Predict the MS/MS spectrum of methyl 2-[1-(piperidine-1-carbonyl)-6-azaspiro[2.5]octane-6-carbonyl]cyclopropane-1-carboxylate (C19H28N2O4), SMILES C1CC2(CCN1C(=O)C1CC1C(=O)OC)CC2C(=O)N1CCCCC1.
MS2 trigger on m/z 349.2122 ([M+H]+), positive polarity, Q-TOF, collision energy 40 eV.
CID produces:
x=81.071 | ab=4 | ion=C6H9+
x=86.097 | ab=100 | ion=C5H12N+
x=91.055 | ab=5 | ion=C7H7+
x=93.071 | ab=13 | ion=C7H9+
x=95.014 | ab=3 | ion=C5H3O2+
x=99.045 | ab=15 | ion=C5H7O2+
x=109.065 | ab=14 | ion=C7H9O+
x=110.097 | ab=14 | ion=C7H12N+
x=112.040 | ab=4 | ion=C5H6NO2+
x=112.076 | ab=9 | ion=C6H10NO+
x=121.065 | ab=19 | ion=C8H9O+
x=124.040 | ab=6 | ion=C6H6NO2+
x=127.039 | ab=48 | ion=C6H7O3+
x=138.092 | ab=77 | ion=C8H12NO+
x=178.087 | ab=8 | ion=C10H12NO2+
x=180.102 | ab=13 | ion=C10H14NO2+
x=194.154 | ab=3 | ion=C12H20NO+
x=204.102 | ab=5 | ion=C12H14NO2+
x=206.155 | ab=5 | ion=C13H20NO+
x=232.097 | ab=6 | ion=C13H14NO3+
CCS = 183.6
